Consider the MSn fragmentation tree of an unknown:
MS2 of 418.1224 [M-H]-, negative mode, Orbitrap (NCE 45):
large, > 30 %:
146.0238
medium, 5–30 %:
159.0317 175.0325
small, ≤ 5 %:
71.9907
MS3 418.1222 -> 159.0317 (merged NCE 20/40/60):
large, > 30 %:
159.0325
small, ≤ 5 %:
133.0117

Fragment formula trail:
C23H20N3O3S- -(C14H15N2OS)-> C9H5NO2-
formula	C23H21N3O3S
smiles	CC(C)CC(C(=O)Nc1nc(-c2ccccc2)cs1)N1C(=O)c2ccccc2C1=O
